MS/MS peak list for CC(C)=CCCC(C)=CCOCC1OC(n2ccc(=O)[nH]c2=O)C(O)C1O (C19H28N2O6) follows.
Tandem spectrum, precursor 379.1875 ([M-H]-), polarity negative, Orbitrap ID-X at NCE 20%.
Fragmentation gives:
strong (>30%): 41.9982 [CNO-] 110.0244 [C5H4NO2-] 379.1858 [C19H27N2O6-]
medium (5-30%): 336.1799 [C18H26NO5-] 140.0350 [C6H6NO3-] 111.0199 [C4H3N2O2-] 153.0303 [C6H5N2O3-]
